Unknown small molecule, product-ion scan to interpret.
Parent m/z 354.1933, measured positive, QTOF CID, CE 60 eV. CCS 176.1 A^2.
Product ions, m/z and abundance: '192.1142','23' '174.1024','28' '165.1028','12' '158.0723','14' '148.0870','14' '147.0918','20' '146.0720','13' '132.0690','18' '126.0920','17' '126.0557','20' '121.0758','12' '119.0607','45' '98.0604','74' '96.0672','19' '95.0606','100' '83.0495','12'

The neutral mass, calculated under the [M+H]+ assumption, is 354.1933 - 1.0073 = 353.1860 Da.
We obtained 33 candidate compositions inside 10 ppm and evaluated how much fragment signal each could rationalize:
C16H24FN5O3 -0.8 ppm, 100%
C17H28N3O3P -2.3 ppm, 100%
C19H23N5O2 +2.4 ppm, 100%
Candidate C19H23N5O2 preferred (+2.4 ppm, RDBE 11); candidates such as C16H24FN5O3 achieve the same coverage only with more heteroatom kinds.
Given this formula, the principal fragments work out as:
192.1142 C10H14N3O+, loss of C9H10N2O
174.1024 C10H12N3+, loss of C9H12N2O2
119.0607 C7H7N2+, loss of C12H17N3O2
98.0604 C5H8NO+, loss of C14H16N4O
95.0606 C5H7N2+, loss of C14H17N3O2
Interpreted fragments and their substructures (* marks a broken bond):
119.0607 *n1cnc2ccccc21
95.0606 *C(*)c1ccnn1C
The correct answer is (2R,3R)-N-[2-(1H-1,3-benzodiazol-1-yl)ethyl]-2-(1-methyl-1H-pyrazol-5-yl)oxane-3-carboxamide, C19H23N5O2, SMILES Cn1nccc1C1OCCCC1C(=O)NCCn1cnc2ccccc21.
